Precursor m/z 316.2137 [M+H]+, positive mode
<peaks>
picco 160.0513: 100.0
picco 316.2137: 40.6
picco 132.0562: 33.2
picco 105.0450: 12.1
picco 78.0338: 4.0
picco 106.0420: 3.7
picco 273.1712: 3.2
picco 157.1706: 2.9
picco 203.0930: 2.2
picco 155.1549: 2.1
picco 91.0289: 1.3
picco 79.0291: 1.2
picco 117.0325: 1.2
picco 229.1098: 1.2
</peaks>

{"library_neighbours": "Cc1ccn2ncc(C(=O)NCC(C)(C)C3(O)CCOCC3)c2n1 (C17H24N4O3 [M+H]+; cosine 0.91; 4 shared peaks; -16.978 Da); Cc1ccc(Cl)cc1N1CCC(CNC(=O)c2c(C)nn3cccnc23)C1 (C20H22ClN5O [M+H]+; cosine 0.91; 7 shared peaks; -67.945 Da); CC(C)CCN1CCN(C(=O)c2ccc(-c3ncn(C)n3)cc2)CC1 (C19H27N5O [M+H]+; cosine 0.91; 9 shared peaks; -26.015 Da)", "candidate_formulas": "C17H25N5O (+1.6 ppm), C14H26FN5O2 (-2.0 ppm), C17H33NS2 (+3.1 ppm), C16H30ClN3O (-4.2 ppm); 10 CHNOPSFCl formulas within 10 ppm", "formula": "C17H25N5O", "precursor_ion": "C17H26N5O+", "fragments": "160.0513 C8H6N3O+, 132.0562 C7H6N3+, 105.0450 C6H5N2+", "smiles": "Cc1[nH]nc2ncc(C(=O)N3CCN(CCC(C)C)CC3)cc12", "instrument": "Bruker timsTOF Pro 2", "collision_energy": "stepped 20/40/60 eV", "ccs": "187.5"}
